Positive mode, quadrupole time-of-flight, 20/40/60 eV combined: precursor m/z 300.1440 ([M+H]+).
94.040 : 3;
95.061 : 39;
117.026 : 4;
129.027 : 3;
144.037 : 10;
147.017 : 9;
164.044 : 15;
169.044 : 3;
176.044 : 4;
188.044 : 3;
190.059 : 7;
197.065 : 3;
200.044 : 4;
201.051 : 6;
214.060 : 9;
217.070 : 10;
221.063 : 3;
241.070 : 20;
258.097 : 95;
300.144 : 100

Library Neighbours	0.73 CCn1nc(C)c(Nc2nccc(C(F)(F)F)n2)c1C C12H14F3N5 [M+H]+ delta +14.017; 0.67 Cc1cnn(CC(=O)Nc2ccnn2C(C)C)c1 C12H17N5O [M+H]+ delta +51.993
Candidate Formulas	C10H17F4N5O (-0.7 ppm), C8H22N5O5P (+2.9 ppm), C13H16F3N5 (+3.2 ppm), C15H22FNO2S (+4.0 ppm); 24 CHNOPSFCl formulas within 10 ppm
Formula	C13H16F3N5
Smiles	Cc1nn(C(C)C)c(C)c1Nc1nccc(C(F)(F)F)n1
